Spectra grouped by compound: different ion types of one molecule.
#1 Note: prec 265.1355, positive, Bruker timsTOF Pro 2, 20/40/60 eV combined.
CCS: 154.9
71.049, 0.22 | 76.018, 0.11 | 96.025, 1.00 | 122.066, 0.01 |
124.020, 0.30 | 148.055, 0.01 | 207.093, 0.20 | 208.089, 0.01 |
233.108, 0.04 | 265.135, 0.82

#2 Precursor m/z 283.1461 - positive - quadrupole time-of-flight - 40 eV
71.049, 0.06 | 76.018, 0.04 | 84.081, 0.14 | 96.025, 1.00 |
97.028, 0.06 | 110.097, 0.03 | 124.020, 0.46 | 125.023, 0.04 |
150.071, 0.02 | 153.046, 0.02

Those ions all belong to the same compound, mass 282.1388 from 265.1355 as [M+H-H2O]+, 282.1388 from 283.1461 as [M+H]+.
FORMULA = C14H19FN2O3
FRAGMENTS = from the [M+H-H2O]+ precursor, 207.093 C11H12FN2O+; 124.020 C6H3FNO+; 96.025 C5H3FN+; 76.018 C5H2N+; 71.049 C4H7O+
SMILES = COCC1CN(C(=O)c2ccc(F)cn2)CC(C)(C)O1
